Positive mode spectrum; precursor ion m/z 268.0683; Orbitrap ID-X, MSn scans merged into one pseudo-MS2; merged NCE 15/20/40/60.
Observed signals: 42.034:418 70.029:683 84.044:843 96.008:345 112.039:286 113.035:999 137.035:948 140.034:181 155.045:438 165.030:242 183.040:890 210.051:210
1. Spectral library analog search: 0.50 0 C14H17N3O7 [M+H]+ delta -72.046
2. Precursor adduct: [M+H]+
3. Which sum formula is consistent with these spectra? C9H9N5O5
4. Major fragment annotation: 183.040 C7H7N2O4+; 165.030 C7H5N2O3+; 155.045 C6H7N2O3+; 137.035 C6H5N2O2+; 113.035 C4H5N2O2+; 96.008 C4H2NO2+
5. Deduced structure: [N-]=[N+]=NC1(CO)OC2C(Oc3nc(=O)ccn32)C1O
